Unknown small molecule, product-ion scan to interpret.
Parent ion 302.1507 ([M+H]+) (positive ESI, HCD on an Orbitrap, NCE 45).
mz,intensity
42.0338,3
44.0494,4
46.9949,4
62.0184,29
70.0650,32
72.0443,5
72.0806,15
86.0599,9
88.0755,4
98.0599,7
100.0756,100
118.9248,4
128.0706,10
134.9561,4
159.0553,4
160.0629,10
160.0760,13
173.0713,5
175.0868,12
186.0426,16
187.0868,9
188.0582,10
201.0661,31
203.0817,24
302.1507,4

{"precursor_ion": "C16H20N3O3+", "diagnostic_ions": "100.0756 = methylene-morpholinium", "formula": "C16H19N3O3", "smiles": "COc1ccc(NC(=O)C2CN(C)CCO2)c2cccnc12"}
